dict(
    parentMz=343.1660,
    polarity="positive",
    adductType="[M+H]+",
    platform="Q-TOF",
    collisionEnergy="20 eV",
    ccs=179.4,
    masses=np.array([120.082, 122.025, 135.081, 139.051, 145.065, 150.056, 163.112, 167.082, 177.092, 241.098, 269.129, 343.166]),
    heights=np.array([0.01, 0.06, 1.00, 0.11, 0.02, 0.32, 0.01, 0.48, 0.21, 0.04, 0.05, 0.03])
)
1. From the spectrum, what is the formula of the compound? C19H22N2O4
2. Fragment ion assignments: 167.082 C8H11N2O2+; 150.056 C8H8NO2+; 135.081 C9H11O+
3. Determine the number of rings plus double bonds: 10
4. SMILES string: CCOc1ncccc1C(=O)NC(CC(=O)OC)c1ccc(C)cc1
